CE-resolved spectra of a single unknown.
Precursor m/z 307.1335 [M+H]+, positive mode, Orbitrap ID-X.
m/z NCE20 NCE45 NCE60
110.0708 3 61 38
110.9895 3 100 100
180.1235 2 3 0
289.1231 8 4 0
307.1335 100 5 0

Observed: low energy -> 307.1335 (C13H19N6OS+) base peak; high energy -> 110.9895 (C5H3OS+) base peak.
Fragments	110.9895 C5H3OS+
Formula	C13H18N6OS
Smiles	CN(C)c1nc(CNC(=O)c2ccsc2)nc(N(C)C)n1
